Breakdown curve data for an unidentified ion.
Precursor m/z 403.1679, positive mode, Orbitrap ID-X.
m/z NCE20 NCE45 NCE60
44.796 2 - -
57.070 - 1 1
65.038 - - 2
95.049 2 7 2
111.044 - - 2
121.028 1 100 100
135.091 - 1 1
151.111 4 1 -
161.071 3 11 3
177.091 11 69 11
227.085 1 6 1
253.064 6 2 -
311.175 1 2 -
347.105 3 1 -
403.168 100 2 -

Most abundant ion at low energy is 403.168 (C21H27N2O4S+); at high energy it is 121.028 (C7H5O2+).
Adduct	[M+H]+
Fragments	177.091 C11H13O2+; 161.071 C9H9N2O+; 121.028 C7H5O2+
Formula	C21H26N2O4S
Smiles	CCCCOc1ccc(C(=O)Nc2cc(N3CCCS3(=O)=O)ccc2C)cc1
